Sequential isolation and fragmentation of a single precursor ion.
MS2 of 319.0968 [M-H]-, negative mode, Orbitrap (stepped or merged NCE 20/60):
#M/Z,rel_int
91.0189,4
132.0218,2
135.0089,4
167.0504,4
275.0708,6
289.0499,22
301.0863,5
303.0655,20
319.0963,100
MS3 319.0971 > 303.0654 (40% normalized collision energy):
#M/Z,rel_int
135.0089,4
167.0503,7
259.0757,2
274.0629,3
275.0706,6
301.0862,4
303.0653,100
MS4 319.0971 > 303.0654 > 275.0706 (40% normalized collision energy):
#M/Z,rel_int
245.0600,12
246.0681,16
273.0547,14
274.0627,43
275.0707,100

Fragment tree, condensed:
C20H15O4- -(CH4)-> C19H11O4- -(CO)-> C18H11O3-
Deduce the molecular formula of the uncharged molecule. C20H16O4
Propose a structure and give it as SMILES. CC1(C)C=Cc2cc(-c3coc4cc(O)ccc4c3=O)ccc2O1
Name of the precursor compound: Corylin
